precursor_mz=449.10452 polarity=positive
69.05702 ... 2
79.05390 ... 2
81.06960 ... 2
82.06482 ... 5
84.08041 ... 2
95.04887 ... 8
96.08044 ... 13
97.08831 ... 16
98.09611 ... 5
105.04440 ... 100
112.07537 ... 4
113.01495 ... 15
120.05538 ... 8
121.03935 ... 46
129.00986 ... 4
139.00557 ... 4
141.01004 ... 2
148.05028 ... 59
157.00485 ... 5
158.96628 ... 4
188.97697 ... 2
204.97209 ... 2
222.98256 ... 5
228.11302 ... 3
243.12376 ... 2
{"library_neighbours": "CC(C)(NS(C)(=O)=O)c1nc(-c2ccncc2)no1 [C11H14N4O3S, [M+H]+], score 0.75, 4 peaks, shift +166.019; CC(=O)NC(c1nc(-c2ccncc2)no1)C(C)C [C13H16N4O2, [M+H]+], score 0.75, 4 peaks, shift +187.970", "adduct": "[M+H]+", "candidate_formulas": "C20H21ClN4O4S (+0.1 ppm), C11H23F3N2O11S (-0.5 ppm), C13H23ClF6N4S2 (+3.5 ppm), C15H29O9PS2 (-4.1 ppm); 176 CHNOPSFCl formulas within 5 ppm", "formula": "C20H21ClN4O4S", "fragments": "148.05028 C7H6N3O+, 113.01495 C6H6Cl+, 97.08831 C6H11N+", "groups": "methoxy, sulfonamide, benzene ring, pyridine, aryl chloride", "smiles": "COc1ccc(Cl)cc1S(=O)(=O)NC1(c2nc(-c3ccncc3)no2)CCCCC1", "instrument": "Orbitrap ID-X", "collision_energy": "60% (normalized)"}
